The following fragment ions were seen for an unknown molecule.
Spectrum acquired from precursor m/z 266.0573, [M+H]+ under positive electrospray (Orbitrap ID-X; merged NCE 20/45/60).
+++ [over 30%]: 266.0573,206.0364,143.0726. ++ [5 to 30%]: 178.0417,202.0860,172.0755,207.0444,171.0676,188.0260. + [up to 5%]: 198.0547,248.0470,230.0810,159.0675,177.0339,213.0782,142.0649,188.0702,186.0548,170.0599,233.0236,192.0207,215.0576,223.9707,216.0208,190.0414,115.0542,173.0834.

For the [M+H]+ case the neutral comes to 266.0573 - 1.0073 = 265.0500 Da.
Accurate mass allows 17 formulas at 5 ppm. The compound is C13H12ClNO3 (-2.1 ppm, 8 rings plus double bonds).
Subformula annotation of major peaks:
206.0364 C11H9ClNO+, loss of C2H4O2
202.0860 C12H12NO2+, loss of CHClO
178.0417 C10H9ClN+, loss of C3H4O3
172.0755 C11H10NO+, loss of C2H3ClO2
143.0726 C10H9N+, loss of C3H4ClO3
Answer: C13H12ClNO3, c1cccc2nc(C)c(C(O)C(=O)OC)c(Cl)c12
